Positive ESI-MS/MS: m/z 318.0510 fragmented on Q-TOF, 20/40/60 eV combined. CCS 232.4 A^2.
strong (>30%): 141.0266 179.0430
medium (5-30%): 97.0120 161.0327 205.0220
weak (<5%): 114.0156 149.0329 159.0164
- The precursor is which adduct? [M+H]+
- Exact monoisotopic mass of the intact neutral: 317.0446
- Molecular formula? C12H10F3N3O2S
- Identify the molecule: 1-[2-oxo-5-(trifluoromethyl)-1,2-dihydropyridin-3-yl]-3-[(thiophen-3-yl)methyl]urea
- Any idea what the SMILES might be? O=C(NCc1ccsc1)Nc1cc(C(F)(F)F)c[nH]c1=O
